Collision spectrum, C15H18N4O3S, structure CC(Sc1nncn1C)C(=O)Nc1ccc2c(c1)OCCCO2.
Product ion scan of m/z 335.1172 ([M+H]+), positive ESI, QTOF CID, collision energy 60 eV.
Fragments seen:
> 30 %: m/z 77.0393; 79.0549; 91.0548; 106.0656; 134.0604; 142.0438
5–30 %: m/z 116.0283; 116.0501; 122.0603; 148.0398; 162.0556; 192.1026
